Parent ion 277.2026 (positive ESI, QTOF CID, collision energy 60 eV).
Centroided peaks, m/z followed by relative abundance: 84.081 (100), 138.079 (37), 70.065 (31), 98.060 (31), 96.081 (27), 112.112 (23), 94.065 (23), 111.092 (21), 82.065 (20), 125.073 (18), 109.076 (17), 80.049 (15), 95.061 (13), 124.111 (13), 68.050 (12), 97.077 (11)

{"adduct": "[M+H]+", "neutral_mass": "276.1950", "precursor_ion": "C15H25N4O+", "fragments": "138.079 C7H10N2O+, 84.081 C5H10N+, 70.065 C4H8N+", "diagnostic_ions": "70.065 = pyrrolinium (proline/pyrrolidine immonium)", "formula": "C15H24N4O", "rdbe": "6", "groups": "secondary amine; tertiary amine; pyrrolidine; pyrimidine", "smiles": "CCc1cc(O)nc(CN(CC2CCCN2)C2CC2)n1"}
